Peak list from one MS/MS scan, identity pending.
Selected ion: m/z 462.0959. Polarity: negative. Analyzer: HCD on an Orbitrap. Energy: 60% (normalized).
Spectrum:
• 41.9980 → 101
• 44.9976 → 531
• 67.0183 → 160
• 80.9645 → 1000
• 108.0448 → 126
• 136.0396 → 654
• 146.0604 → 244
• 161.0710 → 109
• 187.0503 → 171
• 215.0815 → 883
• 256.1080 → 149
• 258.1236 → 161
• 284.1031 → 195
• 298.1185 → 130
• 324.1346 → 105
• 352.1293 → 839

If [M+HCOO]- is correct, the neutral compound is 462.0959 - 44.9982 = 417.0977 Da.
Note: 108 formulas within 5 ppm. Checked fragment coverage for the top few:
C20H20FN3O2S2 -1.0 ppm, 100%
C17H18F3N3O4S +1.6 ppm, 100%
C13H20N7O5PS -1.7 ppm, 100%
C19H19N3O6S -4.2 ppm, 100%
Tie-break: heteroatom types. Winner C19H19N3O6S (-4.2 ppm, RDBE 12); runner-up C20H20FN3O2S2 needs more element kinds.
Annotated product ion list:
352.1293 C19H18N3O4-, loss of CH2O4S
284.1031 C15H14N3O3-, loss of C5H6O5S
258.1236 C14H16N3O2-, loss of C6H4O6S
256.1080 C14H14N3O2-, loss of C6H6O6S
215.0815 C12H11N2O2-, loss of C8H9NO6S
187.0503 C10H7N2O2-, loss of C10H13NO6S
146.0604 C9H8NO-, loss of C11H12N2O7S
136.0396 C7H6NO2-, loss of C13H14N2O6S
67.0183 C4H3O-, loss of C16H17N3O7S
Confirmed: O=C(c1cccc(N2C(=O)CCS2(=O)=O)c1)N1CCN(C(=O)c2ccco2)CC1 (C19H19N3O6S).
